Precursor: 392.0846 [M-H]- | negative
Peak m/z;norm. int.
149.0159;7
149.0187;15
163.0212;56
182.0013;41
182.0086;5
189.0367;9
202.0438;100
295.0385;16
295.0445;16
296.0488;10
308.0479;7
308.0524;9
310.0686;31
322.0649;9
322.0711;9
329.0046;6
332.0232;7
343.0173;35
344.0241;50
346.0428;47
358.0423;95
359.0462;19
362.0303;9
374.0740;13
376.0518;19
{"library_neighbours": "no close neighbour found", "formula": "C18H20ClN3O3S", "fragments": "376.0518 C17H15ClN3O3S-, 374.0740 C18H17ClN3O2S-, 358.0423 C17H13ClN3O2S-, 346.0428 C16H13ClN3O2S-, 344.0241 C16H11ClN3O2S-, 202.0438 C10H8N3S-, 182.0013 C8H5ClNO2-, 149.0187 C7H5N2S-", "smiles": "COc1cc(CNc2cc(-c3cccs3)nn2CCO)cc(Cl)c1OC", "instrument": "Bruker timsTOF Pro 2", "collision_energy": "40 eV", "ccs": "196.9"}
